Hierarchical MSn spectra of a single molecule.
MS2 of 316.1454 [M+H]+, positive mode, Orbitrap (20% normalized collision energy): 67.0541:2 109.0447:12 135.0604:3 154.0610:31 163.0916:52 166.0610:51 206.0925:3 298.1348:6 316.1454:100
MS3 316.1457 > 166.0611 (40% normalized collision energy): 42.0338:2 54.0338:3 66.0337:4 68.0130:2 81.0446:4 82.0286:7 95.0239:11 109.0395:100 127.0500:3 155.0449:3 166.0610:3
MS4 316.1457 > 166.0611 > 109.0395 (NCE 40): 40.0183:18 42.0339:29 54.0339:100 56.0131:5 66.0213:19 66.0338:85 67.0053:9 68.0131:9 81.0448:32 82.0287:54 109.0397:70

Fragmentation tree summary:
C17H19FN3O2+ -(C10H11F)-> C7H8N3O2+ -(C2H3NO)-> C5H5N2O+
Question: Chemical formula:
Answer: C17H18FN3O2
Question: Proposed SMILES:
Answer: COc1nccc(C(=O)N2CCCC2Cc2cccc(F)c2)n1
